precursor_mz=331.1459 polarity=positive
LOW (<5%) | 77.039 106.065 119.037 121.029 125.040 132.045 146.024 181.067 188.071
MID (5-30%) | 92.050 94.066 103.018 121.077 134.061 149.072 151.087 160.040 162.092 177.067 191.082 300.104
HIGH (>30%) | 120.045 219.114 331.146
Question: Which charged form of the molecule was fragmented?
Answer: [M+H]+
Question: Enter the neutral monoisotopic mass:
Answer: 330.1380
Question: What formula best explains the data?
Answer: C18H19FN2O3
Question: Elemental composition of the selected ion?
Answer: C18H20FN2O3+
Question: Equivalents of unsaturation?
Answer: 10
Question: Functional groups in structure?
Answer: amide, benzene ring, aryl fluoride
Question: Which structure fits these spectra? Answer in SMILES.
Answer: CNC(=O)c1ccc(NC(=O)CCCOc2ccccc2F)cc1
Question: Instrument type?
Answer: Bruker timsTOF Pro 2
Question: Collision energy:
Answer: stepped 20/40/60 eV
Question: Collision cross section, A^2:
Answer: 183.8
